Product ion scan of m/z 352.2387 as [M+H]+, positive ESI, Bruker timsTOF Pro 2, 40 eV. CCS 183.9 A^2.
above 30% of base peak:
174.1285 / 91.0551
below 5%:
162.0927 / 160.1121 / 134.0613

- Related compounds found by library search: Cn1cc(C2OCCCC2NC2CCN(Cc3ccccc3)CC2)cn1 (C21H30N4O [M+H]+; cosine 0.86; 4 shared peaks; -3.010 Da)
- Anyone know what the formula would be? C22H29N3O
- how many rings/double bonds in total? 10
- Common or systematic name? 1-benzyl-N-[(2R,3S)-2-(pyridin-4-yl)oxan-3-yl]piperidin-3-amine
- Predicted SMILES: c1cnccc1C1OCCCC1NC1CCCN(Cc2ccccc2)C1
